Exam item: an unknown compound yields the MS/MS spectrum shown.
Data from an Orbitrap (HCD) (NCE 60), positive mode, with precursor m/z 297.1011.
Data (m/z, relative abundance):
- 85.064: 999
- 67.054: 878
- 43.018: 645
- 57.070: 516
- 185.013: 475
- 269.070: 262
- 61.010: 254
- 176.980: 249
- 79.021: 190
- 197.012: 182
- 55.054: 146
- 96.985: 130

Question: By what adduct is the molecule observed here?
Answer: [M+H]+
Question: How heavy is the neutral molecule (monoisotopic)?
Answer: 296.0943
Question: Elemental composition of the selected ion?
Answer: C12H17N4O3S+
Question: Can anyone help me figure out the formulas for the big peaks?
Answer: 185.013 C5H5N4O2S+, 85.064 C5H9O+, 67.054 C5H7+, 57.070 C4H9+, 43.018 C2H3O+
Question: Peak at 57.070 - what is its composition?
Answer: C4H9+
Question: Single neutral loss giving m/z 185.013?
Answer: C7H12O
Question: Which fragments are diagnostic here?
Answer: 57.070 = butyl cation
Question: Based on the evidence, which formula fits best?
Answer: C12H16N4O3S
Question: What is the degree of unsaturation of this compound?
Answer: 7
Question: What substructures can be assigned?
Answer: ester, aniline nitrogen, imidazole
Question: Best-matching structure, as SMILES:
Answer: n1cn2nc(NCC3CCCO3)sc2c1C(=O)OCC
